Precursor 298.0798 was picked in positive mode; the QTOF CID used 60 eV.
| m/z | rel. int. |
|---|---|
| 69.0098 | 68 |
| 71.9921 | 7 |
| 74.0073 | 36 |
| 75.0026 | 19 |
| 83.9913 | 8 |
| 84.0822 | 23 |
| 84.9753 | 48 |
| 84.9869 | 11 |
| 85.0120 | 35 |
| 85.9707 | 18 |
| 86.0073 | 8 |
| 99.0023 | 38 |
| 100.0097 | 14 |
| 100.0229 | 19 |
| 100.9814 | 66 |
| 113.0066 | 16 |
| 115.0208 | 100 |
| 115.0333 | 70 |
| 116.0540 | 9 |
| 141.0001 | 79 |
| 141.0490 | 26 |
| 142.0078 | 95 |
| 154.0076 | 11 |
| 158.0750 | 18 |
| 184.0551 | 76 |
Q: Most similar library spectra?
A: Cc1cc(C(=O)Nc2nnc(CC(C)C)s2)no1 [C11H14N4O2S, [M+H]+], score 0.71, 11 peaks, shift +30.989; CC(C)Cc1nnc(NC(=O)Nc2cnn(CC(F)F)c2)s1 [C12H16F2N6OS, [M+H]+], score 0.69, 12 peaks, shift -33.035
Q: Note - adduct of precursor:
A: [M+H]+
Q: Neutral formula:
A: C11H15N5OS2
Q: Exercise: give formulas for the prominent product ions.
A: 184.0551 C7H10N3OS+, 142.0078 C4H4N3OS+, 141.0001 C4H3N3OS+, 115.0333 C4H7N2S+, 99.0023 C3H3N2S+
Q: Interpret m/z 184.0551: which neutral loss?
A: C4H6N2S
Q: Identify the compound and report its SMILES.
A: CCc1nnsc1C(=O)Nc1nnc(CC(C)C)s1
